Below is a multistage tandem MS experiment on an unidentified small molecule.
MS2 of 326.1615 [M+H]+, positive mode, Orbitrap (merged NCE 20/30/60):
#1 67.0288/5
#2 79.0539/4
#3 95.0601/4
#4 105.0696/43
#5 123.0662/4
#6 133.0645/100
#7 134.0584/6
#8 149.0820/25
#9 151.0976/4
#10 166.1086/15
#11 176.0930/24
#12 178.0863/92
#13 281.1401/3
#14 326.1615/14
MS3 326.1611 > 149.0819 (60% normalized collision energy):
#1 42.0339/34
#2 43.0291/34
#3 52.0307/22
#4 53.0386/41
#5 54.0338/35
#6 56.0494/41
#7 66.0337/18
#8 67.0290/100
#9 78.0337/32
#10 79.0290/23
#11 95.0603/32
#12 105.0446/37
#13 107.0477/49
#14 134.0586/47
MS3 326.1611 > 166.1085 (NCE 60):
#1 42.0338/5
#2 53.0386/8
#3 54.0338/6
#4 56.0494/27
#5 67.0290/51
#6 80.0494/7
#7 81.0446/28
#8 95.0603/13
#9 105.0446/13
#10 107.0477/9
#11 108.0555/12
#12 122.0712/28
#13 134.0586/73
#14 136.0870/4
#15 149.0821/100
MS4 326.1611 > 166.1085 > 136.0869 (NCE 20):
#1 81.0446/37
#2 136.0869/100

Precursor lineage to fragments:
C17H20N5O2+ -(C10H11NO2)-> C7H9N4+
C17H20N5O2+ -(C10H8O2)-> C7H12N5+ -(H2N2)-> C7H10N3+
Elemental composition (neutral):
C17H19N5O2
Name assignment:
N-{4-ethyl-6-methyl-1H,6H-[1,2]diazolo[3,4-c]pyrazol-3-yl}-7-hydroxy-2,3-dihydro-1H-indene-1-carboxamide
Deduced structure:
CCc1nn(C)c2n[nH]c(NC(=O)C3CCc4cccc(O)c43)c12
